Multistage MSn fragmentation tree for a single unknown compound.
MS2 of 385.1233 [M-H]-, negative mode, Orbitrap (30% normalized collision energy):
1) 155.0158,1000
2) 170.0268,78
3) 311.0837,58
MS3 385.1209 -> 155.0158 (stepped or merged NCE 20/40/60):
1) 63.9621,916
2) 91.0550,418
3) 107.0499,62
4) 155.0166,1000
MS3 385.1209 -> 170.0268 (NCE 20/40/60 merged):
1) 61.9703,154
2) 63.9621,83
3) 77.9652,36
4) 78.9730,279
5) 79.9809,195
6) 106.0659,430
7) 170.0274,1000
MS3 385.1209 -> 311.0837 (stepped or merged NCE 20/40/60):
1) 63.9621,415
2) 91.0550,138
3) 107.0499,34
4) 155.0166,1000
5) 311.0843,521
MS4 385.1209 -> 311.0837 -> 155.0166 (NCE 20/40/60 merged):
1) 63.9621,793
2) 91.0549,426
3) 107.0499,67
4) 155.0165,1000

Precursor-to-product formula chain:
C20H21N2O4S- -(C13H13NO2)-> C7H8NO2S-
Formula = C20H22N2O4S
Smiles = CCOC(=O)C(Cc1c[nH]c2ccccc12)NS(=O)(=O)c1ccc(C)cc1
